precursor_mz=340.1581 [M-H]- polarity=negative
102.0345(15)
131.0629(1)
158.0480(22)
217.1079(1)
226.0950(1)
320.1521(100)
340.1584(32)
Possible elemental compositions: C12H28ClN5O2S (+0.4 ppm), C18H20FN5O (+0.6 ppm), C16H25FN3O2P (-4.3 ppm), C18H25F2NOS (+8.5 ppm); 37 CHNOPSFCl formulas within 10 ppm. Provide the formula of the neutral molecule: C18H20FN5O. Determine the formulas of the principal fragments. 320.1521 C18H18N5O-; 102.0345 C7H4N-. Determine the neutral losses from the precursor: FH (hydrogen fluoride) to 320.1521. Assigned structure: Cn1cc(CN2CC(F)CC2CNC(=O)c2ccc(C#N)cc2)cn1. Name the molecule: 4-cyano-N-{[(2S,4S)-4-fluoro-1-[(1-methyl-1H-pyrazol-4-yl)methyl]pyrrolidin-2-yl]methyl}benzamide. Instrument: Bruker timsTOF Pro 2. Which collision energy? 20/40/60 eV combined. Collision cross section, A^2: 192.3.
